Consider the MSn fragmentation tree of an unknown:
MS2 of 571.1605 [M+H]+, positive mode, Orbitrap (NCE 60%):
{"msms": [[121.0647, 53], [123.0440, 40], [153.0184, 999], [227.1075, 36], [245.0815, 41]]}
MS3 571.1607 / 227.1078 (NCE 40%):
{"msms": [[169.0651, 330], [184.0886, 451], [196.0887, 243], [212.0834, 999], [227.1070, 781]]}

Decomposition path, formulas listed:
C32H27O10+, minus C17H12O8 gives C15H15O2+
Question: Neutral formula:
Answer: C32H26O10
Question: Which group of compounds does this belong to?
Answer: Phenylpropanoids and polyketides > Flavonoids > Biflavonoids and polyflavonoids
Question: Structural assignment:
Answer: COc1ccc(C2Oc3cc(O)cc(O)c3C(=O)C2C2C(=O)c3c(O)cc(O)cc3OC2c2ccc(OC)cc2)cc1
Question: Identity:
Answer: (-)-CHAMAEJASMENIN B
